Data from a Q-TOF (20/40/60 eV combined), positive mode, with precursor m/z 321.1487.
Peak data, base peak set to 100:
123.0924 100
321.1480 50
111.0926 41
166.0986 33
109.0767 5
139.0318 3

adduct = [M+H]+
formula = C16H21ClN4O
rdbe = 8
smiles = Cc1nn(C)c(C)c1CNC(=O)NC(C)c1ccc(Cl)cc1
